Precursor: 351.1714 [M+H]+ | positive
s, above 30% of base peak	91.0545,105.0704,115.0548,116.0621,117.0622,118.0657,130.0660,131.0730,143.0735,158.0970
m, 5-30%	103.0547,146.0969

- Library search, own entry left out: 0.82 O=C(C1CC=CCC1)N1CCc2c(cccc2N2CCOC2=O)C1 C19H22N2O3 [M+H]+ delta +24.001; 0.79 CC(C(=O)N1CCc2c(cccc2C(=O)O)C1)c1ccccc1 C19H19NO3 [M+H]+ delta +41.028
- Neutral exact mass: 350.1630
- Possible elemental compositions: C15H28Cl2N4O (+0.3 ppm), C12H24FN6O3P (+2.8 ppm), C21H22N2O3 (+3.1 ppm), C13H27ClN6OS (-4.1 ppm), C15H27ClN2O5 (+9.3 ppm); 55 CHNOPSFCl formulas within 10 ppm
- Chemical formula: C21H22N2O3
- Seeing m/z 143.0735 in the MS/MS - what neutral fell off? C11H14NO3
- Molecular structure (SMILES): O=C(CCc1ccccc1)N1CCc2c(cccc2N2CCOC2=O)C1
- MS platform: Bruker timsTOF Pro 2
- Collision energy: 60 eV
- Collision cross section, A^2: 182.2
